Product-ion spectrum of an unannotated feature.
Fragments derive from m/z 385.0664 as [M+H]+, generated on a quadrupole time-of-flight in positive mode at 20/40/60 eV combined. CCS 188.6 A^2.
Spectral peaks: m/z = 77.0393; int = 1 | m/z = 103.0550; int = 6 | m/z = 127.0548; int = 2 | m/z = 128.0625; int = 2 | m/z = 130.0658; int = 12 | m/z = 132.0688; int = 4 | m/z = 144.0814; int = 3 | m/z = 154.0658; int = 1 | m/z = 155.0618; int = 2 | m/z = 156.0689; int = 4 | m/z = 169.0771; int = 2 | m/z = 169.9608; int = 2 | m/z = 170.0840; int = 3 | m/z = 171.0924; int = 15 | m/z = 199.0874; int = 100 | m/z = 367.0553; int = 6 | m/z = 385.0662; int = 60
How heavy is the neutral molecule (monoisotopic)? 384.0586. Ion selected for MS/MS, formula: C18H18BrN4O+. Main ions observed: 367.0553 C18H16BrN4+, 199.0874 C12H11N2O+, 171.0924 C11H11N2+, 156.0689 C10H8N2+. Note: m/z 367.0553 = C18H16BrN4+. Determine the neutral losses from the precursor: H2O (water) to 367.0553. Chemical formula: C18H17BrN4O. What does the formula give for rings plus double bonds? 12. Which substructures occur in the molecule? amide, benzene ring, pyridine, pyrazole, aryl bromide. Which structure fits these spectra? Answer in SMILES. Cc1cnc(NC(=O)c2ccc(-n3nc(C)cc3C)cc2)c(Br)c1.
